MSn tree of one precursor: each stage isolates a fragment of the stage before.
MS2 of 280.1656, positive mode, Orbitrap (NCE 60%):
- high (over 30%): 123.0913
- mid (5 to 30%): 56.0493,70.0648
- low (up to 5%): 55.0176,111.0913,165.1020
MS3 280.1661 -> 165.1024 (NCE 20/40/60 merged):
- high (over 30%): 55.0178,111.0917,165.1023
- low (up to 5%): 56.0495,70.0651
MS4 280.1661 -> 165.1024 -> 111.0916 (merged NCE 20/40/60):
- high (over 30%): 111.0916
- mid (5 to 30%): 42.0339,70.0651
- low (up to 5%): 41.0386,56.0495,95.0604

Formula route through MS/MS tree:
C14H22N3O3+ -(C5H9NO2)-> C9H13N2O+ -(C3H2O)-> C6H11N2+
Q: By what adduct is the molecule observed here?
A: [M+H]+
Q: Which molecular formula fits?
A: C14H21N3O3
Q: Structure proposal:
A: Cc1nn(C)c(C)c1CCC(=O)N1CCCC1C(=O)O
